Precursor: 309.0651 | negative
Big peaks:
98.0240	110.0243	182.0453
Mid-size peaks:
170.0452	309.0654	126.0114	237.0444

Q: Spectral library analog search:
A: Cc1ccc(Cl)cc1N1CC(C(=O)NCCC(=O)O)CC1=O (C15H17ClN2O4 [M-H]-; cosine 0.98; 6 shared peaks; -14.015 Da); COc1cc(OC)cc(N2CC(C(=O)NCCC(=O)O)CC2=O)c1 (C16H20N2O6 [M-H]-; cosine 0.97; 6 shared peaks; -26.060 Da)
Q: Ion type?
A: [M-H]-
Q: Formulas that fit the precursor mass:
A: C14H15ClN2O4 (+1.1 ppm), C15H10N4O4 (+7.0 ppm), C9H12F6N2O3 (-9.1 ppm); 66 CHNOPSFCl formulas within 10 ppm
Q: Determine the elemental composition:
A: C14H15ClN2O4
Q: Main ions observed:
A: 182.0453 C8H8NO4-; 170.0452 C7H8NO4-; 126.0114 C6H5ClN-; 110.0243 C5H4NO2-; 98.0240 C4H4NO2-
Q: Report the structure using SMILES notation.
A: O=C(O)CCNC(=O)C1CC(=O)N(c2ccc(Cl)cc2)C1
Q: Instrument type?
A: Bruker timsTOF Pro 2
Q: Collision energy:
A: stepped 20/40/60 eV
Q: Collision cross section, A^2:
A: 181.4
